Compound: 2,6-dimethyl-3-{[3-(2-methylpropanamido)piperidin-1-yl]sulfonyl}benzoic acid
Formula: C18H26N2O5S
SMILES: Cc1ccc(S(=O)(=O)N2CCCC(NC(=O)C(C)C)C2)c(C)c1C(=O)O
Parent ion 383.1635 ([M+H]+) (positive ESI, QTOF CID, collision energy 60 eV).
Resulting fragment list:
- large, above 30% of base peak: 77.0385, 82.0653, 91.0544, 93.0701, 103.0546, 121.0650, 131.0497, 149.0606
CCS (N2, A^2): 187.6
